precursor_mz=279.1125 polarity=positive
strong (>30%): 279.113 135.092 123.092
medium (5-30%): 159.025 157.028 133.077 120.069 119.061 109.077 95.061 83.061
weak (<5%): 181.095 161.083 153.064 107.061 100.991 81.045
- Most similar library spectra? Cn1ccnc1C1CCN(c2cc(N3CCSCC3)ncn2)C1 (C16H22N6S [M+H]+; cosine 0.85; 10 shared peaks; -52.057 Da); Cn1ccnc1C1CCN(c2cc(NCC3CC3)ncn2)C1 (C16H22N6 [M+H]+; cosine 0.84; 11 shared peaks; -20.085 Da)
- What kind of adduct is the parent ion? [M+H]+
- Best-fit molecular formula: C12H15ClN6
- Parent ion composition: C12H16ClN6+
- Can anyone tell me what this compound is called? 5-chloro-6-[3-(1-methyl-1H-imidazol-2-yl)pyrrolidin-1-yl]pyrimidin-4-amine
- Structure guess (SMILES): Cn1ccnc1C1CCN(c2ncnc(N)c2Cl)C1
- Instrument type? Bruker timsTOF Pro 2
- Which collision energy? 20/40/60 eV combined
- CCS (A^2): 157.5
